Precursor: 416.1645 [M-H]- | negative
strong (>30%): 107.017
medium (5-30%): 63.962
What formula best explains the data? C21H27N3O4S
Structure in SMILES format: CCCS(=O)(=O)N1CCCc2cc(NC(=O)Nc3ccccc3OCC)ccc21
Instrument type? Orbitrap ID-X
Which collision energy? NCE 20%
